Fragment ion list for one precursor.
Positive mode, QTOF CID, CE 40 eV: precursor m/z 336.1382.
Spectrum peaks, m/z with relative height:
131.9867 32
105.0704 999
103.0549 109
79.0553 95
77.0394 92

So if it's [M+H]+, the molecule itself is 336.1382 - 1.0073 = 335.1309 Da.
Elemental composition C16H21N3O3S (+1.7 ppm, RDBE 8), picked from 59 formulas within 10 ppm.
Main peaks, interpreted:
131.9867 C2H2N3O2S+, loss of C14H20O
105.0704 C8H9+, loss of C8H13N3O3S
103.0549 C8H7+, loss of C8H15N3O3S
79.0553 C6H7+, loss of C10H15N3O3S
77.0394 C6H5+, loss of C10H17N3O3S; phenyl
Possible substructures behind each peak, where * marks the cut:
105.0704 *CCc1ccccc1
103.0549 *CCc1ccccc1
79.0553 *c1ccccc1
77.0394 *c1ccccc1
So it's O=S(=O)(CC1CCCC1)c1nnc(O)n1CCc1ccccc1, which fits C16H21N3O3S.
